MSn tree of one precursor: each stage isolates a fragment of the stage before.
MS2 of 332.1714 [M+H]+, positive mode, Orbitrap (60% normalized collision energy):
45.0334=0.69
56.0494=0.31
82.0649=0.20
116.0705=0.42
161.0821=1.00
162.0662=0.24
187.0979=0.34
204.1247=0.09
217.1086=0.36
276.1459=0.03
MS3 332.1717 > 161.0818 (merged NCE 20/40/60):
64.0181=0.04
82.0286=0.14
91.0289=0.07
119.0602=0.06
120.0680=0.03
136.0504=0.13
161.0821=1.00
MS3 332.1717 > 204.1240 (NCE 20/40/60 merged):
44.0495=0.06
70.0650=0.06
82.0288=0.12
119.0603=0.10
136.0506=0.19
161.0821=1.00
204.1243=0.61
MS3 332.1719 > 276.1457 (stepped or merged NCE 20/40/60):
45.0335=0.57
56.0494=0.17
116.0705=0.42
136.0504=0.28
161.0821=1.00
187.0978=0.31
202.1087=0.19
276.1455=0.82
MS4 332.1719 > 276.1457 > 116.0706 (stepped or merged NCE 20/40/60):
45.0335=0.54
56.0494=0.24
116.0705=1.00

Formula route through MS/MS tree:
C16H22N5O3+ -(C8H13NO3)-> C8H9N4+
C16H22N5O3+ -(C6H8O3)-> C10H14N5+
C16H22N5O3+ -(C3H4O)-> C13H18N5O2+ -(C8H8N4)-> C5H10NO2+
{"formula": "C16H21N5O3", "smiles": "CCc1nc(-c2ccc(N3CCN(C(=O)COC)CC3)nc2)no1"}
